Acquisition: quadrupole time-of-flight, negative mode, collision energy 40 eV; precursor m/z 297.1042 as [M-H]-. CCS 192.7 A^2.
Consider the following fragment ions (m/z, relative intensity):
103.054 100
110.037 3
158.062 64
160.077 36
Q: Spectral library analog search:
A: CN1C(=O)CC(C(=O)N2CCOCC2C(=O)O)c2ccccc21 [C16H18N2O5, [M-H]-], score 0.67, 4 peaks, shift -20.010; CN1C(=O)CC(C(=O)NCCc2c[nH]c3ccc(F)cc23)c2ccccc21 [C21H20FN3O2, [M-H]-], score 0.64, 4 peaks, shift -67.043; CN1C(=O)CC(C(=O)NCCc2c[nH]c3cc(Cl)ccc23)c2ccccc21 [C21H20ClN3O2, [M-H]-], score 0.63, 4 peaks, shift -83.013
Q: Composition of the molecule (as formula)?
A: C17H15FN2O2
Q: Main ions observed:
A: 160.077 C10H10NO-; 103.054 C8H7-
Q: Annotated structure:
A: CN1CC(C(=O)Nc2ccc(F)cc2)c2ccccc2C1=O
